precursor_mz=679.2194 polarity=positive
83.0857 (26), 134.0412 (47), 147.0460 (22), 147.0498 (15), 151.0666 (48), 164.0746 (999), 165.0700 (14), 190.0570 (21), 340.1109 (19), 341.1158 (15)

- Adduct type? [2M+H]+
- What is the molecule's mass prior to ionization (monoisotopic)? 339.1053
- Top-ranked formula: C15H18FN3O3S
- Annotate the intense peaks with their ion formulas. 151.0666 C8H8FN2+
- Translate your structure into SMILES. CC1CCC(NC(=O)NCc2ccc(C#N)c(F)c2)CS1(=O)=O
- Instrument: Bruker timsTOF Pro 2
- Collision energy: 40 eV
- CCS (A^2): 241.1
